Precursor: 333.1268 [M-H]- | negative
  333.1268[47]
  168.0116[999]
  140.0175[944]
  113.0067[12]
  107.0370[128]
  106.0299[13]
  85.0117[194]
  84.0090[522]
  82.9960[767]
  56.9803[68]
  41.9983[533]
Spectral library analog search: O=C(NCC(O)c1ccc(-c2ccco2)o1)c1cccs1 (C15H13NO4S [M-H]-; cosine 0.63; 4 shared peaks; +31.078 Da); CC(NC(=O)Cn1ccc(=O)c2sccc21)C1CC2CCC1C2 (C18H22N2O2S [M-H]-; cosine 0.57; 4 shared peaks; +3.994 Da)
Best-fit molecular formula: C17H22N2O3S
Any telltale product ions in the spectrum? 41.9983 = cyanate
What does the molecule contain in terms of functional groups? alcohol, urea, benzene ring, thiophene
Suggested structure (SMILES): CCCCOc1ccc(NC(=O)NCC(O)c2cccs2)cc1
Instrument: Orbitrap ID-X, MSn scans merged into one pseudo-MS2
CE: merged NCE 15/20/40/60
